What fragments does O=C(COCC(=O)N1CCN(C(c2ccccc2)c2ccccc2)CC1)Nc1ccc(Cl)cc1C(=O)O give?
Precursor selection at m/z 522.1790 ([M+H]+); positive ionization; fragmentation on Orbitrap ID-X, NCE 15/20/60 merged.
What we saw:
30-100%: m/z 167.086 [C13H11+]
5-30%: m/z 165.070 [C13H9+], 152.062
0-5%: m/z 166.078 [C13H10+]
